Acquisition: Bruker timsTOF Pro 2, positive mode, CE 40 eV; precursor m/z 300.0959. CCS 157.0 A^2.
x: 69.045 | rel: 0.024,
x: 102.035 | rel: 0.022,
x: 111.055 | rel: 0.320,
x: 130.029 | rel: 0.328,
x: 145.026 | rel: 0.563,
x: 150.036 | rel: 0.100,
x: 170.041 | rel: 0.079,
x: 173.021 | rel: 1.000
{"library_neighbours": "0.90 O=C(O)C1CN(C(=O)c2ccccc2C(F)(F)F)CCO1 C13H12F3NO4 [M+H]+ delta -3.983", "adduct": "[M+H]+", "neutral_mass": "299.0882", "candidate_formulas": "C14H16F2NO2P (-0.2 ppm), C13H12F3N3O2 (+1.5 ppm), C10H13F4N3O3 (-2.3 ppm); 39 CHNOPSFCl formulas within 10 ppm", "formula": "C13H12F3N3O2", "fragments": "173.021 C8H4F3O+; 170.041 C8H6F2NO+; 145.026 C7H4F3+; 130.029 C8H4NO+; 111.055 C5H7N2O+", "smiles": "Cc1noc(CCNC(=O)c2ccccc2C(F)(F)F)n1"}
